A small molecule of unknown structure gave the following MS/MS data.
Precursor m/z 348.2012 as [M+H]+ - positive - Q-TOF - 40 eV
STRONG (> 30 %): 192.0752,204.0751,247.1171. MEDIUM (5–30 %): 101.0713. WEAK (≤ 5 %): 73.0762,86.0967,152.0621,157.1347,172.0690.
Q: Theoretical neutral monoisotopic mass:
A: 347.1933
Q: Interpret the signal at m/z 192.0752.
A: C7H9F3N3+
Q: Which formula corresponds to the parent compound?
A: C15H24F3N5O
Q: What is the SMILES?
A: CC(NCc1nnc2n1CC(C(F)(F)F)CC2)C(=O)NC(C)(C)C
